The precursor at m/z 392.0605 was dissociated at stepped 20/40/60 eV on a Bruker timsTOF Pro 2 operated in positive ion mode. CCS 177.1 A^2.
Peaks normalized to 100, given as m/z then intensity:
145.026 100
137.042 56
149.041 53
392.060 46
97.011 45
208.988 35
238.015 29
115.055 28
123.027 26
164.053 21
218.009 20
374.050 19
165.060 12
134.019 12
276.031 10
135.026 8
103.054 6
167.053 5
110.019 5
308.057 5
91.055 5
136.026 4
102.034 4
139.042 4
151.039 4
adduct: [M+H]+
precursor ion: C16H17F3NO3S2+
formula: C16H16F3NO3S2
rdbe: 8
smiles: O=S(=O)(c1ccccc1C(F)(F)F)N1CC(CO)C(c2ccsc2)C1
